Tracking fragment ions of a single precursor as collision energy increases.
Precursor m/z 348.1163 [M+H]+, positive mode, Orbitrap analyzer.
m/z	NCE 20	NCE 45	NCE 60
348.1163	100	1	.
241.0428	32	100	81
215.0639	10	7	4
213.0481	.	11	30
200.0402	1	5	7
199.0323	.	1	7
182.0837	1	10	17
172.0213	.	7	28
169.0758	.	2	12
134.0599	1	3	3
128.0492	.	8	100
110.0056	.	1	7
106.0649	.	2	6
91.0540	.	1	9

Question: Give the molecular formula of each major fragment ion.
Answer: 241.0428 C13H9N2OS+; 215.0639 C12H11N2S+; 213.0481 C12H9N2S+
Question: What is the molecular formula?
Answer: C20H17N3OS
Question: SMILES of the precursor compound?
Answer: Cc1ccccc1NC(=O)c1cc2c(C)nn(-c3ccccc3)c2s1
